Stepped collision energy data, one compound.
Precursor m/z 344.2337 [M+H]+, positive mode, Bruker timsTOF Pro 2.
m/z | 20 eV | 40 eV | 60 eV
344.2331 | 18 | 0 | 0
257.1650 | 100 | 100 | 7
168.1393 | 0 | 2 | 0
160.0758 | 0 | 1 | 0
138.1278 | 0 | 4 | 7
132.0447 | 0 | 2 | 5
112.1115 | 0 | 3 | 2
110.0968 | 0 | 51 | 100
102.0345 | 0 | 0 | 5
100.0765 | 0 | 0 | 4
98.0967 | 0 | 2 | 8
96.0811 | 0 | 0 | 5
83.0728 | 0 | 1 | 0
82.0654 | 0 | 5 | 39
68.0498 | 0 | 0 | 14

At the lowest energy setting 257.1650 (C16H21N2O+) is the base peak; at the highest, 110.0968 (C7H12N+) is.
Identify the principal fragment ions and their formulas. 257.1650 C16H21N2O+; 110.0968 C7H12N+; 82.0654 C5H8N+; 68.0498 C4H6N+. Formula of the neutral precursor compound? C20H29N3O2. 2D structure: C(C1CCN(CCCOc2ccc(C#N)cc2)CC1)N1CCOCC1.
